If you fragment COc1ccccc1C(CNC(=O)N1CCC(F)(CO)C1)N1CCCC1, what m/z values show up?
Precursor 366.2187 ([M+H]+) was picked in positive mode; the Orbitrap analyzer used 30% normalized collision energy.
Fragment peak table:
72.081 : 5 (C4H10N+)
120.082 : 6 (C5H11FNO+)
146.061 : 100 (C6H9FNO2+)
150.091 : 13 (C9H12NO+)
176.071 : 41 (C10H10NO2+)
247.144 : 3 (C14H19N2O2+)
295.146 : 64 (C15H20FN2O3+)
